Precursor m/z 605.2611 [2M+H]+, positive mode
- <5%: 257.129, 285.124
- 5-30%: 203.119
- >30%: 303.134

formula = C16H18N2O4
smiles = O=C(O)C1CC(=O)N(c2cccc(N3CCCCC3=O)c2)C1
instrument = Bruker timsTOF Pro 2
collision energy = stepped 20/40/60 eV
ccs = 229.1
